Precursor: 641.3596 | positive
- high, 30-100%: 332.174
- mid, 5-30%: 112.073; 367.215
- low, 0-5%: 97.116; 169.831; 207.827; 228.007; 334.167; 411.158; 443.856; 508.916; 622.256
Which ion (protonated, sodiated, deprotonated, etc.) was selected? [2M+Na]+. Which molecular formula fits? C16H24FN3O2. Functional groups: alcohol; aniline nitrogen; urea; benzene ring; piperidine; aryl fluoride. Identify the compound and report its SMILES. CCC(CO)NC(=O)NC1CCCN(c2cccc(F)c2)C1. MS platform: Bruker timsTOF Pro 2. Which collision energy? 40 eV. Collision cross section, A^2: 236.4.
